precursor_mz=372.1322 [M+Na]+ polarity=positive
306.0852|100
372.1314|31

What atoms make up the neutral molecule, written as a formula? C20H19N3O3. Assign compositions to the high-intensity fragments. 306.0852 C15H13N3NaO3+. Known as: 2-{3,5-dioxo-4-azatricyclo[5.2.1.0,2,6]dec-8-en-4-yl}-N-(2-methyl-1H-indol-5-yl)acetamide. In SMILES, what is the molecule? C1(=O)C2C3C=CC(C3)C2C(=O)N1CC(=O)Nc1ccc2[nH]c(C)cc2c1. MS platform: Bruker timsTOF Pro 2. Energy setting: stepped 20/40/60 eV. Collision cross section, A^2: 195.8.
